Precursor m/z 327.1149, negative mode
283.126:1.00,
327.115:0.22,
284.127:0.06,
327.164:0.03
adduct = [M-H]-
formula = C18H17FN2O3
precursor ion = C18H16FN2O3-
name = 5-({[1-(4-fluorophenyl)cyclobutyl]methyl}carbamoyl)pyridine-2-carboxylic acid
smiles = O=C(NCC1(c2ccc(F)cc2)CCC1)c1ccc(C(=O)O)nc1
instrument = Bruker timsTOF Pro 2
collision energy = 20 eV
ccs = 186.8
